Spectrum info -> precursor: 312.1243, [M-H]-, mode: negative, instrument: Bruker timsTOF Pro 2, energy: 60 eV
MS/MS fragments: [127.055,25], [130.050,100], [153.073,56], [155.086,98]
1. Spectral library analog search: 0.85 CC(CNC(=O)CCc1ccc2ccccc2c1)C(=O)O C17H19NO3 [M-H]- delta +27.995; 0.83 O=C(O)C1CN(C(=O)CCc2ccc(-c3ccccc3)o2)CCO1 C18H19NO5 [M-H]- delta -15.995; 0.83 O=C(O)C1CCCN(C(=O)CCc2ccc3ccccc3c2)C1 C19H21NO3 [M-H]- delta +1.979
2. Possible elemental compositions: C18H19NO4 (+0.5 ppm), C12H25Cl2N3O2 (-2.6 ppm), C8H21Cl2N9 (+6.0 ppm), C12H24ClNO6 (+7.5 ppm), C16H18F3NO2 (+8.3 ppm); 37 CHNOPSFCl formulas within 10 ppm
3. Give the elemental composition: C18H19NO4
4. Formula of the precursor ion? C18H18NO4-
5. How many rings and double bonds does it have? 10
6. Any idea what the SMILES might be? O=C(O)C1COCCN1C(=O)CCc1ccc2ccccc2c1
